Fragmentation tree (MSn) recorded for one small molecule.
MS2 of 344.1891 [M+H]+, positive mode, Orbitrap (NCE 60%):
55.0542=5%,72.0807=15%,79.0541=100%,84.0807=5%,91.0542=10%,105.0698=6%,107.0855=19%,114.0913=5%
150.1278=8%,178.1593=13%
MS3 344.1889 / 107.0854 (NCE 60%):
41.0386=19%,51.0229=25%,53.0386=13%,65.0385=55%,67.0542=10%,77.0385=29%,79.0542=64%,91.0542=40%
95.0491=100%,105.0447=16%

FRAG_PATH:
C17H30NO4S+, minus C9H19NO4S gives C8H11+
{"formula": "C17H29NO4S", "smiles": "CC(C)S(=O)(=O)CC(=O)N1CC(C)(C)OC2(CC3CCC2C3)C1"}
